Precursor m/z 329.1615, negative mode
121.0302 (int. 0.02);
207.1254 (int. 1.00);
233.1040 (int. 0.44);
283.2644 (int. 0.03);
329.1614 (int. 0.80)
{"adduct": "[M-H]-", "formula": "C17H22N4O3", "fragments": "233.1040 C11H13N4O2-; 207.1254 C10H15N4O-", "name": "2-(3-methylfuran-2-yl)-N-[(3S,4S)-3-[(2-methylpyrimidin-4-yl)amino]oxan-4-yl]acetamide", "smiles": "Cc1nccc(NC2COCCC2NC(=O)Cc2occc2C)n1", "instrument": "Bruker timsTOF Pro 2", "collision_energy": "20 eV", "ccs": "190.5"}
